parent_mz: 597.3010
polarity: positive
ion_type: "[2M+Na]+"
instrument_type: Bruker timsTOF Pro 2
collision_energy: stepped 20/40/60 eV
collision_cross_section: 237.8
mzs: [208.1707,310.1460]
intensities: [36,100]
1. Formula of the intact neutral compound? C14H25NO3S
2. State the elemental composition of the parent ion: C28H50N2NaO6S2+
3. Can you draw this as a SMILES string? CC(CS(C)(=O)=O)N(C(=O)CC1CCCC1)C1CC1
